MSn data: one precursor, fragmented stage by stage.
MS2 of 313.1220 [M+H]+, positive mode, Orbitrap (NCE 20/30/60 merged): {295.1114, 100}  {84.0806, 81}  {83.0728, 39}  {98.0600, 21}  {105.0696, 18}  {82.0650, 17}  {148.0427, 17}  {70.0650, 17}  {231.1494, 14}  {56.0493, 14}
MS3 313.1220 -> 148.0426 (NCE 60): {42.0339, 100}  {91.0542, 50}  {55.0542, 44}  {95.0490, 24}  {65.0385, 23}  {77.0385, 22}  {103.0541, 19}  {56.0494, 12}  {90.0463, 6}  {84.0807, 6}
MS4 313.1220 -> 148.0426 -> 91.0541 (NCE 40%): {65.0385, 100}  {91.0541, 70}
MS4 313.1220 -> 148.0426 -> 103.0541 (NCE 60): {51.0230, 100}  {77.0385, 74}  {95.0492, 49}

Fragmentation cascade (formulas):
C14H21N2O4S+ -(C9H11NO2)-> C5H10NO2S+
1. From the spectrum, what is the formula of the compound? C14H20N2O4S
2. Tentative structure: O=C(O)c1cccc(CCNS(=O)(=O)N2CCCCC2)c1
